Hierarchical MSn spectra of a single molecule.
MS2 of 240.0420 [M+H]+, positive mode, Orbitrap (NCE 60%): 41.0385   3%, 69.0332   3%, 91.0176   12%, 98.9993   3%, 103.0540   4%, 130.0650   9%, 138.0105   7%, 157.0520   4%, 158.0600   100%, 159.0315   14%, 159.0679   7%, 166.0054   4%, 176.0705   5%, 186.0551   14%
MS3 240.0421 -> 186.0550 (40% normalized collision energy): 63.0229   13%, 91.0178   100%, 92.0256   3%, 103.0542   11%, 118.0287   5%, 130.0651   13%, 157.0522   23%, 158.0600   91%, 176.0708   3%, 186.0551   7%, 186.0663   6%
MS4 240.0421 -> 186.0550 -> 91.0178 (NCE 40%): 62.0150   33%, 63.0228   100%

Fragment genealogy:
C11H11ClNO3+ -(ClH3O)-> C11H8NO2+ -(C5H5NO)-> C6H3O+
1. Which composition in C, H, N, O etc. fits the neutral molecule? C11H10ClNO3
2. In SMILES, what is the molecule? Clc1ccc(C(=O)O)cc1N1CCCC1=O
